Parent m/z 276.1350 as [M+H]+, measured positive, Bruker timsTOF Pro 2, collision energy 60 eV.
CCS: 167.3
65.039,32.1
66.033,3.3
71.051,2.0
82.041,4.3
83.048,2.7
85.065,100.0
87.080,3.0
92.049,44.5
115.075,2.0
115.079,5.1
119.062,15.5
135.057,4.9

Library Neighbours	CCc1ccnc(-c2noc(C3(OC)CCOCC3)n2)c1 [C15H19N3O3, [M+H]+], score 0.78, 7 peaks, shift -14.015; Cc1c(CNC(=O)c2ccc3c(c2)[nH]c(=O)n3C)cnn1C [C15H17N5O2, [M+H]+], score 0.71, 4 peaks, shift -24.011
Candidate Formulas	C14H17N3O3 (+2.7 ppm), C14H17F4N (-7.2 ppm), C11H21N3O3S (-9.6 ppm); 17 CHNOPSFCl formulas within 10 ppm
Formula	C14H17N3O3
Smiles	COC1(c2nc(-c3cccc(C)n3)no2)CCOCC1
